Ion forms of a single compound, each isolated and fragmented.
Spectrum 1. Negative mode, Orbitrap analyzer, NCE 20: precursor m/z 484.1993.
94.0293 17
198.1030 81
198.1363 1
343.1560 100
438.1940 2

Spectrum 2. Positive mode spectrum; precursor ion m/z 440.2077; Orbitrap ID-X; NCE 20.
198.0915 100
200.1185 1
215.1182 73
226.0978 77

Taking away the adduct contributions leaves 439.2011 from 484.1993 as [M+HCOO]-; 439.2004 from 440.2077 as [M+H]+.
1. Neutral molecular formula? C26H25N5O2
2. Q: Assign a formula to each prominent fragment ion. from the [M+HCOO]- precursor, 343.1560 C21H19N4O-; 198.1030 C12H12N3-; 94.0293 C5H4NO-
3. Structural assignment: c1cccn(CC(NC(=O)Nc2cc(C3CC3)nn2-c2ccccc2)c2ccccc2)c1=O
